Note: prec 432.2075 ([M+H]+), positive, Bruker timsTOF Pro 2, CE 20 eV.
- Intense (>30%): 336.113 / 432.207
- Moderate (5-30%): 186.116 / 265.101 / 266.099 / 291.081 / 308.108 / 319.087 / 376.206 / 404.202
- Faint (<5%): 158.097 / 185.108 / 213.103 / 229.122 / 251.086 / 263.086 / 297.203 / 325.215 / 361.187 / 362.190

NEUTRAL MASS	431.1991
PRECURSOR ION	C21H30N5O3S+
FRAGMENTS	336.113 C14H18N5O3S+; 319.087 C14H15N4O3S+
FORMULA	C21H29N5O3S
RDBE	10
GROUPS	amide, sulfonamide, benzene ring
SMILES	c1(-n2nnc(C(=O)NC3CCC(C)CC3)c2C)cccc2c1CCN(S(C)(=O)=O)C2
